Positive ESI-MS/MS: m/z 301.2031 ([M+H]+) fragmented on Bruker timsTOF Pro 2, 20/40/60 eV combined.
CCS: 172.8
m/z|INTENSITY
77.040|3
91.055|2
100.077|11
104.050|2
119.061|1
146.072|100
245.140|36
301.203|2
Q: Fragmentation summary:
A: 245.140 C13H17N4O+; 146.072 C8H8N3+; 100.077 C5H10NO+; 77.040 C6H5+
Q: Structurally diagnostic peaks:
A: 77.040 = phenyl
Q: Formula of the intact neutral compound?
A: C17H24N4O
Q: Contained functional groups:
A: secondary amine; benzene ring
Q: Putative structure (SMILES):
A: CC(C)(C)OC1CC(NCc2nncn2-c2ccccc2)C1
Q: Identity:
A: 3-(tert-butoxy)-N-[(4-phenyl-4H-1,2,4-triazol-3-yl)methyl]cyclobutan-1-amine
